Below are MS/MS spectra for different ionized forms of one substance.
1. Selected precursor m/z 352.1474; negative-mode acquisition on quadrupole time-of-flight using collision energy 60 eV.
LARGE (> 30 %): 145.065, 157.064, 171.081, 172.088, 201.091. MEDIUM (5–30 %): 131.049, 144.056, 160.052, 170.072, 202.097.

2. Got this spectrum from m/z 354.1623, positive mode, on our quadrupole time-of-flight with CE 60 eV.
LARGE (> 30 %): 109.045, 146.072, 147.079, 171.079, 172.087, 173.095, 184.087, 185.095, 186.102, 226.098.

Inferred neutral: 353.1547 from 352.1474 as [M-H]-; 353.1550 from 354.1623 as [M+H]+
Deduce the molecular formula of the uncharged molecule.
C20H20FN3O2
Assign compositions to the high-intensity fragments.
from the [M-H]- precursor, 170.072 C10H8N3-, 160.052 C8H6N3O-, 144.056 C8H6N3-, 131.049 C9H7O-
Structure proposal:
O=C(CCc1ccc(F)cc1)Nc1ccc2[nH]c(C3CCCO3)nc2c1
